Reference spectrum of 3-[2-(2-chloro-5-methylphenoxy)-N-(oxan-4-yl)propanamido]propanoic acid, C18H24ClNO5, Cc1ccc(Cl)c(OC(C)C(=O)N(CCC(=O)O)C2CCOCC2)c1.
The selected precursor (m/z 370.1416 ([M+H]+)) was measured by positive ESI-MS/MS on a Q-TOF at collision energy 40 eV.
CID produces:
• 105.0703	92
• 114.0918	54
• 126.0554	46
• 128.0710	45
• 134.0730	51
• 141.0469	100
• 169.0417	999
Ion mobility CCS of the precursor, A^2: 184.6
